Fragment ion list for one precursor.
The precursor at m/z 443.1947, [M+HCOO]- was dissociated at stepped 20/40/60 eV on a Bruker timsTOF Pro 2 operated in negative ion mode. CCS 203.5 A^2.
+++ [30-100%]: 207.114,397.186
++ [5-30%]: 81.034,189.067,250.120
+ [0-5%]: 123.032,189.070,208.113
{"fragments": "397.186 C21H25N4O4-, 250.120 C12H16N3O3-, 207.114 C11H15N2O2-, 189.067 C10H9N2O2-, 81.034 C5H5O-", "neutral_losses": "CH2O2 (formic acid from the adduct) to 397.186", "formula": "C21H26N4O4", "rdbe": "11", "smiles": "CC(=O)Nc1ccc(CNC(=O)N2CCC(NC(=O)c3ccoc3C)CC2)cc1"}
